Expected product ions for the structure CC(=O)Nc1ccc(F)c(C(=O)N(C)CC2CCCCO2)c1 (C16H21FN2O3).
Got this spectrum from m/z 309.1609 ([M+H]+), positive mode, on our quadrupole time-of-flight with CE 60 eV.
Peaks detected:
# mz	RA	assignment
77.039	5.3	C6H5+
79.055	7.6	C6H7+
81.070	3.4	C6H9+
83.029	57.7
90.034	10.4	C6H4N+
97.045	3.7	C6H6F+
104.050	2.2	C7H6N+
110.040	100.0	C6H5FN+
111.024	16.6
112.056	5.9	C6H7FN+
124.056	6.1	C7H7FN+
136.043	2.5	C7H5FN2+
138.035	21.5	C7H5FNO+
139.020	6.9
152.051	10.8	C8H7FNO+
180.046	25.3	C9H7FNO2+
